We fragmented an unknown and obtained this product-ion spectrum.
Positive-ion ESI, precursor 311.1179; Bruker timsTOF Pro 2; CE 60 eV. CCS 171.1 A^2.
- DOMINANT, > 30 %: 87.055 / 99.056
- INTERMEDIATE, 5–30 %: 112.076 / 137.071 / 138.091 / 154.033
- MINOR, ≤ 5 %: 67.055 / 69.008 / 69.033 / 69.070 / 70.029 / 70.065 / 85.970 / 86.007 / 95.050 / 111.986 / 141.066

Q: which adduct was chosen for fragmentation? [M+H]+
Theoretical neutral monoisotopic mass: 310.1100
Q: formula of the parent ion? C13H19N4O3S+
What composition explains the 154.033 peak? C7H8NOS+
From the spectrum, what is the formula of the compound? C13H18N4O3S
Molecular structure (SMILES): CCCc1cc(O)nc(SC(C)C(=O)N2CCNC2=O)n1
